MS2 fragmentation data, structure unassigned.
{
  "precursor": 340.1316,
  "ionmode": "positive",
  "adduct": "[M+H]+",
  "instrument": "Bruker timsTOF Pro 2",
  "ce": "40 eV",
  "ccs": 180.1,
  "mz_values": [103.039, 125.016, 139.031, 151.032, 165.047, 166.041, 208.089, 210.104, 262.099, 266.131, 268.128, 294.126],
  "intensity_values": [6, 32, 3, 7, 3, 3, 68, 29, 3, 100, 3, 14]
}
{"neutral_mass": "339.1237", "precursor_ion": "C17H23ClNO4+", "fragments": "294.126 C16H21ClNO2+, 266.131 C15H21ClNO+, 262.099 C15H17ClNO+, 210.104 C12H17ClN+, 208.089 C12H15ClN+, 151.032 C9H8Cl+, 125.016 C7H6Cl+, 103.039 C4H7O3+", "neutral_losses": "CH2O2 (formic acid (or H2O + CO)) to 294.126", "diagnostic_ions": "125.016 = chlorobenzyl", "formula": "C17H22ClNO4", "rdbe": "7", "groups": "carboxylic acid; amide; methoxy; benzene ring; piperidine; aryl chloride", "smiles": "COC(C)(C(=O)O)C(=O)N1CCC(Cc2ccccc2Cl)CC1"}
